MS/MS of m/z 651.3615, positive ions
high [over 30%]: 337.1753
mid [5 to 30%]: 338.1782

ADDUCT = [2M+Na]+
FORMULA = C16H22N6O
RDBE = 9
INSTRUMENT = Bruker timsTOF Pro 2
COLLISION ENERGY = 40 eV
CCS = 263.1
